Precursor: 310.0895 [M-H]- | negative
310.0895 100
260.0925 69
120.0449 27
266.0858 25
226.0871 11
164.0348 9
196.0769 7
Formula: C15H15F2NO4
Fragments: 260.0925 C14H14NO4-, 226.0871 C14H12NO2-, 196.0769 C13H10NO-, 164.0348 C8H6NO3-, 120.0449 C7H6NO-
Smiles: O=C(O)c1cccc(C(=O)NCC23OCCCC2C3(F)F)c1
Instrument: Orbitrap ID-X
Collision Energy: NCE 20
